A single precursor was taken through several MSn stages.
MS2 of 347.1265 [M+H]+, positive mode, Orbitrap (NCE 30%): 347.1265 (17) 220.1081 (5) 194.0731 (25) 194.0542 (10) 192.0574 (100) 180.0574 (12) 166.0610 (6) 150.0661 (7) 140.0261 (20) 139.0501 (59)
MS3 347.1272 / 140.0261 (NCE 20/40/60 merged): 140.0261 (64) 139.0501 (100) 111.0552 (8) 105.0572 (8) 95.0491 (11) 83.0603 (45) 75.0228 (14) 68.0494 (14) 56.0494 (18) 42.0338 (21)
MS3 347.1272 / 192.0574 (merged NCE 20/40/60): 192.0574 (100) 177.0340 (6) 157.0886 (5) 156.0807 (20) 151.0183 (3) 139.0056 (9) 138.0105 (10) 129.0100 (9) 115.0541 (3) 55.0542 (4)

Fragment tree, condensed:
C17H20ClN4O2+, minus C10H13N3O2 gives C7H7ClN+
C17H20ClN4O2+, minus C6H9N3O2 gives C11H11ClN+
formula	C17H19ClN4O2
smiles	C1CN(c2ccc(Cl)cc2)CC1CNC(=O)c1ccnc(OC)n1
